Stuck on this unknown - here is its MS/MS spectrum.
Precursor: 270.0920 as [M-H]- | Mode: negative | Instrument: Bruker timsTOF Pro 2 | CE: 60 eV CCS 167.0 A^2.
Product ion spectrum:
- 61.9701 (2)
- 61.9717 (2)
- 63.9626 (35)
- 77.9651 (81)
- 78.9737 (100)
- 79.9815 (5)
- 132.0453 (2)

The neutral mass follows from [M-H]- as 270.0920 + 1.0073 = 271.0993 Da.
Candidate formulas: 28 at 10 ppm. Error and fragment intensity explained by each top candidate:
C11H17N3O3S +0.8 ppm, 100%
C11H15ClFN5 -2.7 ppm, 47%
C8H18FN3O4S -3.4 ppm, 99%
C9H22NO4PS -5.3 ppm, 55%
C10H22ClNO3S -6.0 ppm, 99%
Result: C11H17N3O3S (+0.8 ppm, RDBE 5). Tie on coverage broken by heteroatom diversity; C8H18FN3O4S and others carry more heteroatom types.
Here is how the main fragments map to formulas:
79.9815 H2NO2S-, loss of C11H14N2O
78.9737 HNO2S-, loss of C11H15N2O
77.9651 NO2S-, loss of C11H16N2O
63.9626 O2S-, loss of C11H16N3O
The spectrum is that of 4-(3-methoxyphenyl)piperazine-1-sulfonamide, C11H17N3O3S, SMILES COc1cccc(N2CCN(S(N)(=O)=O)CC2)c1.
